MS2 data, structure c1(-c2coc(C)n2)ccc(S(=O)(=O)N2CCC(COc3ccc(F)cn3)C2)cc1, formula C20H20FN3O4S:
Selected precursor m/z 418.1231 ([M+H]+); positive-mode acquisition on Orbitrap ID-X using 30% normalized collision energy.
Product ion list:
82.065	13
174.055	7
179.098	5
186.066	14
222.022	100
251.048	26
305.095	29
418.123	10
